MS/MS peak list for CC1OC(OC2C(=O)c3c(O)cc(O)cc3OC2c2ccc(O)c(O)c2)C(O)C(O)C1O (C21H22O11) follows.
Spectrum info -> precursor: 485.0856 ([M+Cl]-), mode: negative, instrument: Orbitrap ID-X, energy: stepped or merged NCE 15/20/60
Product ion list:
65.0026 = 107 "C4HO-", 83.0131 = 59 "C4H3O2-", 107.0132 = 286 "C6H3O2-", 123.0446 = 54 "C7H7O2-", 125.0236 = 274 "C6H5O3-", 150.0314 = 213 "C8H6O3-", 151.0029 = 999 "C7H3O4-", 151.0391 = 369 "C8H7O3-", 152.0106 = 277 "C7H4O4-", 153.0184 = 49 "C7H5O4-", 175.0389 = 59 "C10H7O3-", 177.0183 = 54 "C9H5O4-", 178.9976 = 186 "C8H3O5-", 180.0054 = 85 "C8H4O5-", 217.0497 = 46 "C12H9O4-", 285.0397 = 431 "C15H9O6-", 303.0505 = 360 "C15H11O7-", 449.1090 = 654
